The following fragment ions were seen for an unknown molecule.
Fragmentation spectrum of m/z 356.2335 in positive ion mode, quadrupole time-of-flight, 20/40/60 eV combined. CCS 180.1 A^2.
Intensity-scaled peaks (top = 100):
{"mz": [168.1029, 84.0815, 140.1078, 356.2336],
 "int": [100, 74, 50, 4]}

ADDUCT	[M+H]+
FORMULA	C21H29N3O2
SMILES	CCC(=O)N1CCCCC1C(=O)N1CCCN2c3ccccc3CC2C1
NAME	1-(2-{1H,2H,3H,4H,5H,11H,11aH-[1,4]diazepino[1,2-a]indole-2-carbonyl}piperidin-1-yl)propan-1-one
